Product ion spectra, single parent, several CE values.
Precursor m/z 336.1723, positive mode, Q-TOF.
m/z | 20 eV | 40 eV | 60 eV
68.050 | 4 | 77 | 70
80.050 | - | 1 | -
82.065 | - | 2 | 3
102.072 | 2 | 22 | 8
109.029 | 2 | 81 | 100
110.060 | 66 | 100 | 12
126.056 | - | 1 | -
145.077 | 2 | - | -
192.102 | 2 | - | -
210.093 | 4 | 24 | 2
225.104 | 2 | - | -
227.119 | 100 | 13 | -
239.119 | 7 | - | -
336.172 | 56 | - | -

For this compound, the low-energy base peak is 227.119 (C11H16FN2O2+) and the high-energy base peak is 109.029 (C6H5O2+).
- Precursor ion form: [M+H]+
- Molecular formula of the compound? C17H22FN3O3
- Structure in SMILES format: Cc1noc(C)c1CN1CC(F)CC1CNC(=O)c1ccoc1C
